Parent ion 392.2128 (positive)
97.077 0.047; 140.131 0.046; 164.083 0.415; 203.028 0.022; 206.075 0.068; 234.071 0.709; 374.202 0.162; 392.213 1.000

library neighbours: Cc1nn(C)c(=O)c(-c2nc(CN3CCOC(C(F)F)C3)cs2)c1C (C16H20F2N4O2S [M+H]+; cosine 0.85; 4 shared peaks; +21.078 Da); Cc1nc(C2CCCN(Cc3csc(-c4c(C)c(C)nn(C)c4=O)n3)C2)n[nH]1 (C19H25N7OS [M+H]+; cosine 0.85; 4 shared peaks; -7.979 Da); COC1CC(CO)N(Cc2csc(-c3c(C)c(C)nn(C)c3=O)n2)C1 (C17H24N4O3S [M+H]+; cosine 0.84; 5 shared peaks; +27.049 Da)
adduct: [M+H]+
formula: C19H29N5O2S
groups: alcohol; tertiary amine; piperazine; thiazole
smiles: Cc1nn(C)c(=O)c(-c2nc(CN3CCN(CC(C)(C)O)CC3)cs2)c1C
instrument: Bruker timsTOF Pro 2
collision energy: stepped 20/40/60 eV
ccs: 189.6
